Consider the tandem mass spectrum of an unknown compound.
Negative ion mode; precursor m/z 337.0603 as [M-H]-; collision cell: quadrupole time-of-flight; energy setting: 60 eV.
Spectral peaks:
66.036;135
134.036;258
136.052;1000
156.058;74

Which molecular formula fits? C14H15FN4OS2
Report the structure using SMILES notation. CSc1ccc(-c2nsc(NC(=O)N3CCC(F)C3)n2)cc1
